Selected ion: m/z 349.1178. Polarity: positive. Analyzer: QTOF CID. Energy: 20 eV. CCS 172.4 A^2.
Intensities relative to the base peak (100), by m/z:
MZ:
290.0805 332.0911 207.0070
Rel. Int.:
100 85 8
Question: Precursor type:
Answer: [M+H]+
Question: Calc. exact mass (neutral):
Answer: 348.1097
Question: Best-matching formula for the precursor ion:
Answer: C15H17F4N2O3+
Question: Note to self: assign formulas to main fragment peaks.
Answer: 332.0911 C15H14F4NO3+; 290.0805 C13H12F4NO2+; 207.0070 C8H3F4O2+
Question: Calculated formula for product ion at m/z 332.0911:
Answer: C15H14F4NO3+
Question: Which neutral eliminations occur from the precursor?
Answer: H3N (ammonia) to 332.0911
Question: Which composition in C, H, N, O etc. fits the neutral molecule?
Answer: C15H16F4N2O3
Question: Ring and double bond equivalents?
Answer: 7
Question: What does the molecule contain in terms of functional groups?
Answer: amide, benzene ring, piperidine, aryl fluoride
Question: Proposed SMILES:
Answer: NC(=O)CC1CCCCN1C(=O)c1c(F)cc(OC(F)F)cc1F
